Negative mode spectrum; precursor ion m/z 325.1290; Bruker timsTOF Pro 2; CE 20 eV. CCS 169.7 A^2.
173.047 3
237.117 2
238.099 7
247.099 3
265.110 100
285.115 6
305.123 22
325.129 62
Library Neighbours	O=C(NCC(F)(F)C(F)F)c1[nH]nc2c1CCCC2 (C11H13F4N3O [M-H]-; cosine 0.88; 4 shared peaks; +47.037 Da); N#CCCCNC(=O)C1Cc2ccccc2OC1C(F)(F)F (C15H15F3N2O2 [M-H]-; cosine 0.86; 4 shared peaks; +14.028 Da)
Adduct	[M-H]-
Candidate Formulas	C12H19ClN8O (-2.3 ppm), C15H17F3N4O (+2.5 ppm), C17H23FO3S (+3.3 ppm), C14H28Cl2N2S (+3.8 ppm), C15H20F2N4S (-4.3 ppm); 46 CHNOPSFCl formulas within 10 ppm
Formula	C15H17F3N4O
Groups	amide; pyridine; trifluoromethyl
Name	N-({[1,2,4]triazolo[4,3-a]pyridin-3-yl}methyl)-2-(trifluoromethyl)cyclohexane-1-carboxamide
Smiles	O=C(NCc1nnc2ccccn12)C1CCCCC1C(F)(F)F
